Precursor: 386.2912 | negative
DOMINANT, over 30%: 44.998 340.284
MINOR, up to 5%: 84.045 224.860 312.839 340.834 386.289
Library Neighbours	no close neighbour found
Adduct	[M+HCOO]-
Candidate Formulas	C20H39NO3 (0.0 ppm)
Formula	C20H39NO3
Precursor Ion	C21H40NO5-
Fragments	84.045 C4H6NO-
Class	Ceramides
Smiles	C(CCC=CC(O)C(CO)NC(C)=O)CCCCCCCCCC
Name	N-acetylsphingosine
Instrument	Orbitrap ID-X
Collision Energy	stepped or merged NCE 15/20/60
